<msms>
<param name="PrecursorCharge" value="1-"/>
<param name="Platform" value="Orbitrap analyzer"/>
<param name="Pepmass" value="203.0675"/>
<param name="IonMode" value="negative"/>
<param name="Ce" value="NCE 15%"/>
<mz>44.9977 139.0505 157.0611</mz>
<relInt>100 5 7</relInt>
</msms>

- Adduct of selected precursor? [M+HCOO]-
- Which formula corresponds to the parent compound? C6H10N2O3
- Which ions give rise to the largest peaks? 157.0611 C6H9N2O3-
- Unsaturation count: 3
- Compound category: Carboxylic acids and derivatives / Amino acids, peptides, and analogues
- Which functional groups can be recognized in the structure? amide; lactam; alcohol
- Give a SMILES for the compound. NC(=O)CN1CC(O)CC1=O
- Which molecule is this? oxiracetam
